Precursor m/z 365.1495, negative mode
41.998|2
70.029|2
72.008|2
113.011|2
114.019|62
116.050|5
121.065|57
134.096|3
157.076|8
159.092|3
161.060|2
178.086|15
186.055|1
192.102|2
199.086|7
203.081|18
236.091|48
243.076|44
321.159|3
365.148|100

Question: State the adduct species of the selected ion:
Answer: [M-H]-
Question: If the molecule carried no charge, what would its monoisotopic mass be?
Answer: 366.1580
Question: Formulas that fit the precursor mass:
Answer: C13H26N4O6S (-1.4 ppm), C8H25Cl2FN10O (-1.7 ppm), C10H23F4N6O2P (+3.1 ppm), C21H22N2O4 (-3.2 ppm), C19H21F3N2O2 (+3.5 ppm); 40 CHNOPSFCl formulas within 5 ppm
Question: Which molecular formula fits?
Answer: C21H22N2O4
Question: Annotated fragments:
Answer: 243.076 C13H11N2O3-, 236.091 C12H14NO4-, 203.081 C11H11N2O2-, 121.065 C8H9O-, 114.019 C4H4NO3-
Question: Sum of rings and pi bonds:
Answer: 12
Question: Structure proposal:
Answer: Cc1ccc(C)c(OCC(=O)NC(Cc2c[nH]c3ccccc23)C(=O)O)c1
Question: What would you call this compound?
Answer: 2-[2-(2,5-dimethylphenoxy)acetamido]-3-(1H-indol-3-yl)propanoicacid
Question: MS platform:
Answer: Orbitrap ID-X
Question: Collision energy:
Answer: NCE 20%
